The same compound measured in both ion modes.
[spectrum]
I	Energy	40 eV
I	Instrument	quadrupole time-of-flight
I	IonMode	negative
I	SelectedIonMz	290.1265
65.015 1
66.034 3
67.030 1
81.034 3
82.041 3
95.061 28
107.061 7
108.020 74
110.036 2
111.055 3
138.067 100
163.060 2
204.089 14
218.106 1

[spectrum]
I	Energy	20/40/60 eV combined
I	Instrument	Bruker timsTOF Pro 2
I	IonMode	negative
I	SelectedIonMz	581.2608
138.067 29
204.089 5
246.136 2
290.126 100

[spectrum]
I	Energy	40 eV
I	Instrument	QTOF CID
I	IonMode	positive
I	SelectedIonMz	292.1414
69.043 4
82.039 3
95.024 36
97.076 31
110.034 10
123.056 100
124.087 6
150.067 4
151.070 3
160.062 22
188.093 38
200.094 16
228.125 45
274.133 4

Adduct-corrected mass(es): 291.1338 from 290.1265 as [M-H]-, 291.1340 from 581.2608 as [2M-H]-, 291.1341 from 292.1414 as [M+H]+.
Identify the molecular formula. C13H17N5O3. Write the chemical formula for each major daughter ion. from the [M+H]+ precursor, 228.125 C12H14N5+, 160.062 C7H6N5+, 123.056 C6H7N2O+, 97.076 C5H9N2+, 95.024 C4H3N2O+. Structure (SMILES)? CCn1cc(C(=O)Nc2ccn(C(C)(C)C(=O)O)n2)cn1.
